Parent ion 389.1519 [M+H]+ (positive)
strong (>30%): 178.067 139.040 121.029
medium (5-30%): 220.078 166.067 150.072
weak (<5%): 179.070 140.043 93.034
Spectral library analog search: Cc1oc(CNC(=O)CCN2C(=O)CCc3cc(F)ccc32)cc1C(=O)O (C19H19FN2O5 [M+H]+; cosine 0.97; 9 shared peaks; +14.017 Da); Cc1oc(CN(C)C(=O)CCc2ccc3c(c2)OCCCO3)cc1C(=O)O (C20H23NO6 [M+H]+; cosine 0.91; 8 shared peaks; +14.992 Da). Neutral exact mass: 388.1435. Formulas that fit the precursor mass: C21H25O5P (+1.7 ppm), C20H21FN2O5 (+3.0 ppm), C14H30Cl2N4O2S (-5.2 ppm), C13H21F5N6S (-5.8 ppm), C13H18F2N8O4 (+7.0 ppm); 131 CHNOPSFCl formulas within 10 ppm. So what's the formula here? C20H21FN2O5. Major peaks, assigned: 220.078 C12H11FNO2+; 178.067 C10H9FNO+; 166.067 C9H9FNO+; 150.072 C9H9FN+. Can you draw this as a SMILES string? Cc1oc(CN(C)C(=O)CCN2C(=O)CCc3cc(F)ccc32)cc1C(=O)O. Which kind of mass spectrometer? Bruker timsTOF Pro 2. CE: 40 eV. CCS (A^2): 192.5.
